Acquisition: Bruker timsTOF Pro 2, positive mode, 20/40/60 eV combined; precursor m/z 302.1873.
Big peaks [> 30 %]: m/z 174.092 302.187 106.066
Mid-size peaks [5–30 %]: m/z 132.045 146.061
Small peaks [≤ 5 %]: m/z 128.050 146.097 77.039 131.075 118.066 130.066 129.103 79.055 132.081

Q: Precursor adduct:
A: [M+H]+
Q: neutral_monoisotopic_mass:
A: 301.1790
Q: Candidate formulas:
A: C9H25ClFN7O (+2.4 ppm), C16H28ClNO2 (-2.8 ppm), C17H23N3O2 (+3.3 ppm), C12H24ClN7 (+6.1 ppm), C12H23F4N3O (+7.6 ppm); 16 CHNOPSFCl formulas within 10 ppm
Q: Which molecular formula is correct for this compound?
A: C17H23N3O2
Q: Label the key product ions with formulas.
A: 174.092 C11H12NO+; 146.097 C10H12N+; 146.061 C9H8NO+; 132.045 C8H6NO+; 128.050 C9H6N+; 106.066 C7H8N+
Q: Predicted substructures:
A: amide; tertiary amine; benzene ring; piperazine
Q: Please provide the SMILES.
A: CC(=O)N1CCN(Cc2ccccc2NC(=O)C2CC2)CC1
